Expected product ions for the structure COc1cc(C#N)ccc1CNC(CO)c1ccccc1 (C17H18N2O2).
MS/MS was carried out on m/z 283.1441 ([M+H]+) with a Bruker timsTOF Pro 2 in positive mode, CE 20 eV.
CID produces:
**MAJOR (above 30% of base peak)** 121.065, 146.061, 163.087
**MODERATE (5-30%)** 103.054, 283.144
**MINOR (below 5%)** 79.054, 116.050, 189.114
